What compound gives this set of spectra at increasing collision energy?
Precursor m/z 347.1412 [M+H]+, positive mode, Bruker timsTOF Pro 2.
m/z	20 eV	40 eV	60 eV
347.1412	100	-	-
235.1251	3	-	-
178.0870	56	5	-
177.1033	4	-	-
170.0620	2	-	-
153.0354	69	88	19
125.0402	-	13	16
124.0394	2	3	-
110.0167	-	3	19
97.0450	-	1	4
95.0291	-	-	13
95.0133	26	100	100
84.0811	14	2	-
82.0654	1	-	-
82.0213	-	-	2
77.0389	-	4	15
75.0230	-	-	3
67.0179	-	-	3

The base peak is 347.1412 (C18H20FN2O4+) when the collision energy is low and 95.0133 (C5H3O2+) when it is high.
Give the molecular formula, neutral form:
C18H19FN2O4
What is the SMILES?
c1(C(=O)NC2CCN(C(=O)c3ccoc3)CC2)cccc(OC)c1F
